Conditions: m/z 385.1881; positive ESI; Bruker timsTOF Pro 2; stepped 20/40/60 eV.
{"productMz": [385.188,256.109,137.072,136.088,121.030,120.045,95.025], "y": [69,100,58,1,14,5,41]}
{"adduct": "[M+H]+", "candidate_formulas": "C19H29ClN2O4 (-2.0 ppm), C20H24N4O4 (+2.8 ppm), C14H26F2N4O6 (-3.2 ppm), C20H24F4N2O (-4.3 ppm); 81 CHNOPSFCl formulas within 10 ppm", "formula": "C20H24N4O4", "smiles": "CC(C)n1ccc(C(=O)Nc2ccc(C(=O)N3CCC(C(=O)O)CC3)cc2)n1", "name": "1-{4-[1-(propan-2-yl)-1H-pyrazole-3-amido]benzoyl}piperidine-4-carboxylic acid"}
